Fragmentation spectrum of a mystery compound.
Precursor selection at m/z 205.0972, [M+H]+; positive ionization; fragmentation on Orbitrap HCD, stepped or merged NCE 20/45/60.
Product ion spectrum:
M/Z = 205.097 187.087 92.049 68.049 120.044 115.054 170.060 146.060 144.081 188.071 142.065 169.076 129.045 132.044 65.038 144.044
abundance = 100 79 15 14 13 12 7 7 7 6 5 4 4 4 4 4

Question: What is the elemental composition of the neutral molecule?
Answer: C11H12N2O2
Question: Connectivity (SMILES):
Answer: C(CO)Cc1nc(O)c2ccccc2n1
Question: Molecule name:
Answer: Pegamine
Question: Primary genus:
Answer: Peganum
